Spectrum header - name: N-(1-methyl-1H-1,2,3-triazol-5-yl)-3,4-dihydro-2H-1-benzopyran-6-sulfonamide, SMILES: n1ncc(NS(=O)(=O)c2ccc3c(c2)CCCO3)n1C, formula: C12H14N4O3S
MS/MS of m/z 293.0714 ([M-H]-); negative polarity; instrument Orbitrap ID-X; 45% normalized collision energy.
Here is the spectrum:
197.0271 1.000 = C9H9O3S-, 63.9620 0.166 = O2S-, 133.0653 0.063 = C9H9O-, 153.0010 0.035 = C7H5O2S-
